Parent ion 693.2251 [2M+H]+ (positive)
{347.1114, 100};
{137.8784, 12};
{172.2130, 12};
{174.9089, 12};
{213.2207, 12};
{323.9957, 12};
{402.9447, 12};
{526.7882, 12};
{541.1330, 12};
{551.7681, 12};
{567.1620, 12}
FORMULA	C18H19ClN2O3
INSTRUMENT	Bruker timsTOF Pro 2
COLLISION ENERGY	60 eV
CCS	227.3
